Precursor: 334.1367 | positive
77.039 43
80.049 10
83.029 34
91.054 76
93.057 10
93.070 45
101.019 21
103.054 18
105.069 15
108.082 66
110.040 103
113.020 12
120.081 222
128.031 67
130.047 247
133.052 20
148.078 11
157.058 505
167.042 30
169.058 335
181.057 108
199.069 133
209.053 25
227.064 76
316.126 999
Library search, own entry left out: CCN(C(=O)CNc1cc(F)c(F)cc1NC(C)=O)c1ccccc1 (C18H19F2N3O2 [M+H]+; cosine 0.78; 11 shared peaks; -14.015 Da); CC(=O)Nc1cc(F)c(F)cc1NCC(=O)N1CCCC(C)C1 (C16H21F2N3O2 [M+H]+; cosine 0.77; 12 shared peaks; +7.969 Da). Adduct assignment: [M+H]+. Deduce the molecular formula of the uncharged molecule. C17H17F2N3O2. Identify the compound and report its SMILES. c1c(F)c(F)cc(NC(C)=O)c1NCC(=O)Nc1ccc(C)cc1. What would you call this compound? 2-[(2-acetamido-4,5-difluorophenyl)amino]-N-(4-methylphenyl)acetamide. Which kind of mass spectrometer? Bruker timsTOF Pro 2. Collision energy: stepped 20/40/60 eV. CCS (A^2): 177.1.
